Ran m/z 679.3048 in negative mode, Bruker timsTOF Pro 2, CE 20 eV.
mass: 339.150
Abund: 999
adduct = [2M-H]-
formula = C15H24N4O3S
